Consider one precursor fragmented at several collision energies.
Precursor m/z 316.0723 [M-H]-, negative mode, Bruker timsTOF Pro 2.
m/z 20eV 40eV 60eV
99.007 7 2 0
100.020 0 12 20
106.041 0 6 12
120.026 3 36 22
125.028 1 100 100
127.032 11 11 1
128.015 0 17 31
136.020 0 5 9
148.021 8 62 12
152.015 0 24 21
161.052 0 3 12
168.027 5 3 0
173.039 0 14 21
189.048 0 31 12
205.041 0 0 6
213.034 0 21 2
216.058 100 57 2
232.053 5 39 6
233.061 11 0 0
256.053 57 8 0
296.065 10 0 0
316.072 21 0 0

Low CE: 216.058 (C11H7FN3O-) most intense. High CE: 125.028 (C6H4FNO-) most intense.
{"fragments": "256.053 C13H7FN3O2-; 232.053 C11H7FN3O2-; 216.058 C11H7FN3O-; 189.048 C10H6FN2O-; 152.015 C7H3FNO2-; 148.021 C8H3FNO-; 125.028 C6H4FNO-; 120.026 C7H3FN-", "formula": "C13H11F4N3O2", "smiles": "Cc1cc(C(=O)Nc2ccc(F)cc2OCC(F)(F)F)[nH]n1", "name": "N-[4-fluoro-2-(2,2,2-trifluoroethoxy)phenyl]-3-methyl-1H-pyrazole-5-carboxamide"}
